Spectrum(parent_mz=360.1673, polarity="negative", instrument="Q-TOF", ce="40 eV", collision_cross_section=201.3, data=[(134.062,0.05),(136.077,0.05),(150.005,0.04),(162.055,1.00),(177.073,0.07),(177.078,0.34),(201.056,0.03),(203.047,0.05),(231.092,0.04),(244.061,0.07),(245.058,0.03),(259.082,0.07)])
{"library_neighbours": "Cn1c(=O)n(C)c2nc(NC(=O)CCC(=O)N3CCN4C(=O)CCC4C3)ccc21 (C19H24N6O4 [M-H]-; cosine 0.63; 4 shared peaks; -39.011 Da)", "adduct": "[M-H]-", "formula": "C17H23N5O4", "fragments": "259.082 C12H11N4O3-, 177.078 C8H9N4O-, 162.055 C9H8NO2-, 136.077 C8H10NO-, 134.062 C8H8NO-", "smiles": "Cn1c(=O)n(C)c2nc(NC(=O)CCC(=O)N3CCCC3CO)ccc21"}
